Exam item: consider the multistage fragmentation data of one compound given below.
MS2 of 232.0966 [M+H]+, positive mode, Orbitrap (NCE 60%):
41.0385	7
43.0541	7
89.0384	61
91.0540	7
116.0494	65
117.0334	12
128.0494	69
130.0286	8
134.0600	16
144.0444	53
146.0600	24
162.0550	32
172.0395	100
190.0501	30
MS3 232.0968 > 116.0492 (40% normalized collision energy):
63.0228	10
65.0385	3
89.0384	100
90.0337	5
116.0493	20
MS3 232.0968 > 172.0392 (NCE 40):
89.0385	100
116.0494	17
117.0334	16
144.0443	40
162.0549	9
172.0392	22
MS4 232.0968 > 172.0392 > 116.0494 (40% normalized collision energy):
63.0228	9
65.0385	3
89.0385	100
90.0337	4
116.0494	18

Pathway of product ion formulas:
C13H14NO3+ -(C5H8O3)-> C8H6N+
C13H14NO3+ -(C3H8O)-> C10H6NO2+ -(C2O2)-> C8H6N+
Q: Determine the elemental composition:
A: C13H13NO3
Q: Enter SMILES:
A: CC(C)n1cc(C(=O)O)c2ccccc2c1=O
